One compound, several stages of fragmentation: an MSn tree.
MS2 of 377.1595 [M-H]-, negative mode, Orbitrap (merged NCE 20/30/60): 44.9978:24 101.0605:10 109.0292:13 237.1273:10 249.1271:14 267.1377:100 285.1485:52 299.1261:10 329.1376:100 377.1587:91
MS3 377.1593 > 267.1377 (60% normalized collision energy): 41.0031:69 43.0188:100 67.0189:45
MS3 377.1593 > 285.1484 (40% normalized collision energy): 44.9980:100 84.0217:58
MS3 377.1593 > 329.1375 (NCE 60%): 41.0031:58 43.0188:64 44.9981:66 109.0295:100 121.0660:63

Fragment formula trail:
C20H25O7- -(C2H6O5)-> C18H19O2-
C20H25O7- -(C2H4O4)-> C18H21O3-
C20H25O7- -(CH4O2)-> C19H21O5-
1. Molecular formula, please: C20H26O7
2. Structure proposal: C1(=O)OC(c2ccoc2)CC12C(C)CC1OCC3(O)CCC(O)C2C13CO
3. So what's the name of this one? challenge-201
